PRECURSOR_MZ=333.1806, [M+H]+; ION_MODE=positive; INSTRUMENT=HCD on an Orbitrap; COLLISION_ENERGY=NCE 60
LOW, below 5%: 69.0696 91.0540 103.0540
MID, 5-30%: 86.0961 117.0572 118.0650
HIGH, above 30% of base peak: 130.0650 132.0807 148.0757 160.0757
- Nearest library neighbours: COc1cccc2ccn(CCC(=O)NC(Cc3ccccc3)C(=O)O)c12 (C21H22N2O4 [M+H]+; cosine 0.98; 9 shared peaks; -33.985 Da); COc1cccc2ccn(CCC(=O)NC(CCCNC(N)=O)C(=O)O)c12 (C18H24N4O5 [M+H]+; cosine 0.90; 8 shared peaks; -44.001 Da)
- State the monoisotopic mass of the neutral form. 332.1736
- Possible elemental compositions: C18H24N2O4 (-0.9 ppm), C9H26FN6O4P (-1.2 ppm), C8H26Cl2N10 (+4.3 ppm); 21 CHNOPSFCl formulas within 5 ppm
- Molecular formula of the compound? C18H24N2O4
- Structural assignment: c1cn(CCC(=O)NC(CC(C)C)C(=O)O)c2c(OC)cccc12
